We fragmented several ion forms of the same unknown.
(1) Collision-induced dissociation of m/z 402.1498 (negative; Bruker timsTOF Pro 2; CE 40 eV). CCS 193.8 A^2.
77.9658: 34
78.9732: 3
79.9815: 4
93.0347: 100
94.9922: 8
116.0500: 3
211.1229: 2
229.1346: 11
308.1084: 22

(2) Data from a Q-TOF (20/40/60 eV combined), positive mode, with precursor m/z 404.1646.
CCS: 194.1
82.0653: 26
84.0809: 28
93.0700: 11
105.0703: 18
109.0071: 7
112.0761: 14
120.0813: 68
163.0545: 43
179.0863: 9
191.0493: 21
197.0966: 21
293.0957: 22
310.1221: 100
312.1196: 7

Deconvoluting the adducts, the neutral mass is 403.1571 from 402.1498 as [M-H]-; 403.1573 from 404.1646 as [M+H]+.
1. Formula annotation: C20H25N3O4S
2. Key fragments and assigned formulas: from the [M+H]+ precursor, 310.1221 C14H20N3O3S+; 163.0545 C13H7+; 120.0813 C8H10N+; 84.0809 C5H10N+; 82.0653 C5H8N+
3. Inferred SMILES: NS(=O)(=O)N1CCC(C(=O)NCc2ccccc2COc2ccccc2)CC1
